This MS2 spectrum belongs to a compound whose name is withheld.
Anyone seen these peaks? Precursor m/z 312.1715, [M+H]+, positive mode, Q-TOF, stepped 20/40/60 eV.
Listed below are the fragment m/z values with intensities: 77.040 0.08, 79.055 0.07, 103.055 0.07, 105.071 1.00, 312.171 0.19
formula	C18H21N3O2
groups	amide; tertiary amine; benzene ring; pyridine; piperazine
name	4-{4-[(2-methylphenyl)methyl]piperazine-1-carbonyl}-1,2-dihydropyridin-2-one
smiles	Cc1ccccc1CN1CCN(C(=O)c2cc[nH]c(=O)c2)CC1
